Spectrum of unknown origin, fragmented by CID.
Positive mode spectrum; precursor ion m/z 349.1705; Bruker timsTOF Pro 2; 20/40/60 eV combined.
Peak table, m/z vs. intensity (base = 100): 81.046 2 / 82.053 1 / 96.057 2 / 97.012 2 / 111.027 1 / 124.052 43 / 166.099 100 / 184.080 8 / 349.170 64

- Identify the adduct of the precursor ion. [M+H]+
- Anyone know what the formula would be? C17H24N4O2S
- Which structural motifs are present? urea; morpholine; thiophene; pyrazole
- What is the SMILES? CC1CN(C(=O)Nc2cn(C)nc2C(C)C)CC(c2ccsc2)O1
